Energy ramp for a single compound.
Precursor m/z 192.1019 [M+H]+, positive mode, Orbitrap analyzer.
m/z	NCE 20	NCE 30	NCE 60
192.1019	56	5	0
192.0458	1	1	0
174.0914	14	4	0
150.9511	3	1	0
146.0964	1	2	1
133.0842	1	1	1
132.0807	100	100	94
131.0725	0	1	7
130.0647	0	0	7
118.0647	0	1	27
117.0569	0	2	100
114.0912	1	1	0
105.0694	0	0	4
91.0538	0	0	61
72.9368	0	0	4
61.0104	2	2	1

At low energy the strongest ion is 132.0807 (C9H10N+), but at high energy 117.0569 (C8H7N+) outgrows it.
For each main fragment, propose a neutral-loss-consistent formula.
174.0914 C11H12NO+; 132.0807 C9H10N+; 118.0647 C8H8N+; 117.0569 C8H7N+; 91.0538 C7H7+
Assigned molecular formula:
C11H13NO2
Structure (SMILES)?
CN1CC(CC(=O)O)c2ccccc21
Which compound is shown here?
2-(1-methyl-2,3-dihydro-1H-indol-3-yl)acetic acid
